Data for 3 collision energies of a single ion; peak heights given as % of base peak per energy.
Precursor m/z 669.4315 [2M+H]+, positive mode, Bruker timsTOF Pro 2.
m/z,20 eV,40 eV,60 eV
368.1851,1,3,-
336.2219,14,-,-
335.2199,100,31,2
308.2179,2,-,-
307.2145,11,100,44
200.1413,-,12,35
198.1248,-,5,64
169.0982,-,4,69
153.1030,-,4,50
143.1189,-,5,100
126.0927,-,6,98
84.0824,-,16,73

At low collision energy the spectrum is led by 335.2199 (C16H27N6O2+); at high energy, 143.1189 (C7H15N2O+) takes over.
FRAGMENTS: 335.2199 C16H27N6O2+; 169.0982 C8H13N2O2+; 153.1030 C8H13N2O+; 143.1189 C7H15N2O+; 126.0927 C7H12NO+; 84.0824 C5H10N+
FORMULA: C16H26N6O2
SMILES: CC(=O)NC1CCCN(C(=O)Cn2nnnc2C2CCCCC2)C1
